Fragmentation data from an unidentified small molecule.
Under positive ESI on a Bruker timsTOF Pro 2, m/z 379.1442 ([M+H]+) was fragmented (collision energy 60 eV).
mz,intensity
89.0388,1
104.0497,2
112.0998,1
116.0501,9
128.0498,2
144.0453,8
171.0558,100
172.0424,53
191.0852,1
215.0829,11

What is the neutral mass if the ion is [M+H]+? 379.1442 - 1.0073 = 378.1369 Da.
Elemental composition C17H22N4O4S (+2.0 ppm, RDBE 9), picked from 124 formulas within 10 ppm.
Fragment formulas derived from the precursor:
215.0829 C12H11N2O2+, loss of C5H12N2O2S
172.0424 C7H10NO2S+, loss of C10H13N3O2
171.0558 C10H7N2O+, loss of C7H16N2O3S
144.0453 C9H6NO+, loss of C8H17N3O3S
116.0501 C8H6N+, loss of C9H17N3O4S
Q: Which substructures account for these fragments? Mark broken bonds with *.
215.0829 *CCNC(=O)c1c[nH]c2ccccc2c1=O
144.0453 *c1c[nH]c2ccccc2c1=O
The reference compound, CS(=O)(=O)N1CCN(CCNC(=O)c2c[nH]c3ccccc3c2=O)CC1, has the formula C17H22N4O4S.
